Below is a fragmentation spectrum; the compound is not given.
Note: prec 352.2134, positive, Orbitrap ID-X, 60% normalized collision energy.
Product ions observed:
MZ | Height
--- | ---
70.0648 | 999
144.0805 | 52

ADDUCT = [M+H]+
PRECURSOR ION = C20H26N5O+
FRAGMENTS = 144.0805 C10H10N+; 70.0648 C4H8N+
DIAGNOSTIC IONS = 70.0648 = pyrrolinium (proline/pyrrolidine immonium)
FORMULA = C20H25N5O
RDBE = 11
SMILES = Cc1n[nH]c(C)c1C1CCCN1C(=O)NCCc1c[nH]c2ccccc12
